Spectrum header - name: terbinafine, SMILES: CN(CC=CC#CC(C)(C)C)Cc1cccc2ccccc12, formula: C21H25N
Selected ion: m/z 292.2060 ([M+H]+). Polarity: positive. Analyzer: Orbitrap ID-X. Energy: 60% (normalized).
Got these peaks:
- W (0-5%): 77.038 / 79.054 / 93.070
- M (5-30%): 91.054 / 115.054
- S (30-100%): 141.069
